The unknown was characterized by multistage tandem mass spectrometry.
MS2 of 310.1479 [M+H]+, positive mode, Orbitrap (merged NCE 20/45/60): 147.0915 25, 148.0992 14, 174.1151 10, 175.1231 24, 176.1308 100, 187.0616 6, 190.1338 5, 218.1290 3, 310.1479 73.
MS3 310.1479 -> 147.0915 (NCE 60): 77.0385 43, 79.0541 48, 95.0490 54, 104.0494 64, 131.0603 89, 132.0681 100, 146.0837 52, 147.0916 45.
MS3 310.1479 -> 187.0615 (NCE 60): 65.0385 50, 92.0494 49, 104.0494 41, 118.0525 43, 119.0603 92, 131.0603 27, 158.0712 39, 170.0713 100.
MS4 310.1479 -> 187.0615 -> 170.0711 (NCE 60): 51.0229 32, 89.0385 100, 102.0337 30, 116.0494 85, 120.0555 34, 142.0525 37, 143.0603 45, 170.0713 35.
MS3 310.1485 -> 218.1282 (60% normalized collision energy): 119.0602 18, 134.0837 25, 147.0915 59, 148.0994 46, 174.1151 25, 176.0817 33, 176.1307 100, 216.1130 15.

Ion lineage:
C14H18F2N5O+ -(C5H7F2N3O)-> C9H11N2+
C14H18F2N5O+ -(C5H11F2N)-> C9H7N4O+
1. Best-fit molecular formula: C14H17F2N5O
2. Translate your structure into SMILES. Cc1cc(CNc2nnc(C(F)F)o2)cc(N2CCCC2)n1
